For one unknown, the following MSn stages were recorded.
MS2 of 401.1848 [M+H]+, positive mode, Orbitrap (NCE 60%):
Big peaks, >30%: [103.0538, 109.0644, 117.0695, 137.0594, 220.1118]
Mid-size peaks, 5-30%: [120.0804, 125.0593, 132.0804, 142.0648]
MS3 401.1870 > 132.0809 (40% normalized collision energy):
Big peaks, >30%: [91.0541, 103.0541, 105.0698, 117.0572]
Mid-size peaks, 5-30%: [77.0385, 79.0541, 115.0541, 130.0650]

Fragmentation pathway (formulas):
C25H25N2O3+ -(C16H15NO3)-> C9H10N+
1. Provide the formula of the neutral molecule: C25H24N2O3
2. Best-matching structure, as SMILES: COc1ccc(OCC(=O)NCC(c2ccccc2)c2c[nH]c3ccccc23)cc1
